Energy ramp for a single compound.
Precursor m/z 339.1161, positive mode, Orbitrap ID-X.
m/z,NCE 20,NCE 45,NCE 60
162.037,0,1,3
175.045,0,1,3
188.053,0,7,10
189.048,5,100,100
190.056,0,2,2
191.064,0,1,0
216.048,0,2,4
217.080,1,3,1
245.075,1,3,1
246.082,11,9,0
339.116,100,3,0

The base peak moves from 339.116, C19H19N2O2S+, at the lowest energy to 189.048, C10H9N2S+, at the highest.
- PRECURSOR_TYPE: [M+H]+
- Exercise: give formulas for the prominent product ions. 246.082 C13H14N2OS+, 189.048 C10H9N2S+
- MolecularFormula: C19H18N2O2S
- Compound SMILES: c1cccc(OC(C)C(=O)NCc2ccnc(-c3ccsc3)c2)c1
